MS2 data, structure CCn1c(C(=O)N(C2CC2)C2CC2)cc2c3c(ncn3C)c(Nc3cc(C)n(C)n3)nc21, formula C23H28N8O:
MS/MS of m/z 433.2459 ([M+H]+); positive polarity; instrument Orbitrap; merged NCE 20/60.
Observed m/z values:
280.132:10% C14H14N7+
281.139:100%
294.147:28% C15H16N7+
295.155:7%
308.126:38% C15H14N7O+
308.163:23% C16H18N7+
309.171:15%
310.179:11% C16H20N7+
322.178:7%
336.157:6% C17H18N7O+
384.195:7%
433.247:88% C23H29N8O+
